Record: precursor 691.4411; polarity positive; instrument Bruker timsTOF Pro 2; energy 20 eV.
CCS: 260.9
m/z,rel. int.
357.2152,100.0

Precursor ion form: [2M+Na]+
Mass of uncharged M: 334.2256
Formula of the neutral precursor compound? C19H30N2O3
